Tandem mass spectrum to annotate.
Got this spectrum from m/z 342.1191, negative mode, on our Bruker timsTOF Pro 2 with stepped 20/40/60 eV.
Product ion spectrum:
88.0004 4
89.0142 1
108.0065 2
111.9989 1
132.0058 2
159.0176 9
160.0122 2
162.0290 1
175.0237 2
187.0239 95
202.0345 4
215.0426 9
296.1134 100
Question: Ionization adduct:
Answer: [M+HCOO]-
Question: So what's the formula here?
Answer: C13H14F3N5
Question: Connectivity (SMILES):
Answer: FC(F)(F)c1nnc2ccc(NCC3CC=CCC3)nn12
